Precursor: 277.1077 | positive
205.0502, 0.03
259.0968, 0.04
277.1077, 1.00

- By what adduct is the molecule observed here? [M+H]+
- Formula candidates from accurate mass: C12H17FO6 (-1.8 ppm), C15H16O5 (+2.4 ppm), C13H21FOS2 (-4.9 ppm); 15 CHNOPSFCl formulas within 5 ppm
- Elemental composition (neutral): C15H16O5
- Formula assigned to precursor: C15H17O5+
- Major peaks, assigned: 259.0968 C15H15O4+, 205.0502 C11H9O4+
- Molecule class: Organoheterocyclic compounds > Benzopyrans > 1-benzopyrans
- Any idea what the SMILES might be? Cc1cc(=O)c2c(O)c3c(cc2o1)OC(C(C)(C)O)C3
- Library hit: Visammiol
- Instrument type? Orbitrap ID-X
- CE: NCE 20
